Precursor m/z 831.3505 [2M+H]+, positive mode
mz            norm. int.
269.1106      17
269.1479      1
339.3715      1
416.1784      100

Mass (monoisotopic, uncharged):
415.1707
Provide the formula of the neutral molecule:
C22H23F2N3O3
Key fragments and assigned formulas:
416.1784 C22H24F2N3O3+
Instrument:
Bruker timsTOF Pro 2
Collision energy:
40 eV
Collision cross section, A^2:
282.4
